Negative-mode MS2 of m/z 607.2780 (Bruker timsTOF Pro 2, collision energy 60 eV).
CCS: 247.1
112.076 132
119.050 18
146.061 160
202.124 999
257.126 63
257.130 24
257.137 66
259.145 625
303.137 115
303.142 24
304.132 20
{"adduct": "[2M-H]-", "formula": "C16H20N2O4", "smiles": "O=C(O)CNC(=O)c1ccc(CNC(=O)C2CCCC2)cc1"}
